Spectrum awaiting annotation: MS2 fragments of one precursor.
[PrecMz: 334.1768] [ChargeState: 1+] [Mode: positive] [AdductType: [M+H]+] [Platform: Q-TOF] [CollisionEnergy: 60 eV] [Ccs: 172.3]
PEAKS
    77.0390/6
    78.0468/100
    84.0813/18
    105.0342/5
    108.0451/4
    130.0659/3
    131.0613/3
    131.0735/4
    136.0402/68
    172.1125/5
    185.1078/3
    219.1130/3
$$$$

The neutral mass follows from [M+H]+ as 334.1768 - 1.0073 = 333.1695 Da.
Within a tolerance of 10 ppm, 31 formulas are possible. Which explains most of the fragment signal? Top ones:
C10H23N9O2S -0.1 ppm, 94%
C17H23N3O4 +2.0 ppm, 95%
C11H24N7O3P +5.1 ppm, 94%
C12H21F2N7O2 -8.9 ppm, 95%
Parsimony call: C17H23N3O4 (+2.0 ppm, RDBE 8) beats C12H21F2N7O2, which covers the fragments equally but needs more heteroatom kinds.
Interpreting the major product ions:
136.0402 C7H6NO2+, loss of C10H18N2O2
105.0342 C7H5O+, loss of C10H19N3O3
84.0813 C5H10N+, loss of C12H14N2O4; tetrahydropyridinium (piperidine type)
78.0468 C6H6+, loss of C11H18N3O4
77.0390 C6H5+, loss of C11H19N3O4; phenyl
Substructure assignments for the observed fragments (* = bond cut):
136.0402 *Cc1ccccc1[N+](=O)[O-]
84.0813 *C1CCCCN1*
78.0468 *c1ccccc1*
77.0390 *c1ccccc1*
The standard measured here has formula C17H23N3O4 and structure O=C(C1CCCCN1Cc1ccccc1[N+](=O)[O-])N1CCOCC1.
